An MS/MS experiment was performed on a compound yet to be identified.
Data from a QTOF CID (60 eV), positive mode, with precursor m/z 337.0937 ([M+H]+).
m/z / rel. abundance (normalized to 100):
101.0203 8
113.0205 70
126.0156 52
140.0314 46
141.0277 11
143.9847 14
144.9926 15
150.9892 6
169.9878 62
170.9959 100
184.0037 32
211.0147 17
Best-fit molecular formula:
C15H14F2N4OS
Best-matching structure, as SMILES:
CC(C)(C#N)CNC(=O)c1csc(Nc2cc(F)cc(F)c2)n1
